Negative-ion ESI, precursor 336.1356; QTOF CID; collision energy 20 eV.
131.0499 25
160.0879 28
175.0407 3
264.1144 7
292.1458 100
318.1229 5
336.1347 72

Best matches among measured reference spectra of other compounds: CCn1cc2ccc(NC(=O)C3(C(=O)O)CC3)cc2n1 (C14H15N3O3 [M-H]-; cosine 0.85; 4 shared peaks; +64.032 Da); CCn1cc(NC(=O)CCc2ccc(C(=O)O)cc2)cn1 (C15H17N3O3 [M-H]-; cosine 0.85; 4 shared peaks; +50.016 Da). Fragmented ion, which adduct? [M-H]-. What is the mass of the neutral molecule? 337.1426. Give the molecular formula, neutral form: C19H19N3O3. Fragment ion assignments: 318.1229 C19H16N3O2-; 292.1458 C18H18N3O-; 264.1144 C16H14N3O-; 160.0879 C9H10N3-; 131.0499 C9H7O-. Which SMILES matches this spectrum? CCn1c(NC(=O)CCc2ccccc2C(=O)O)nc2ccccc21.
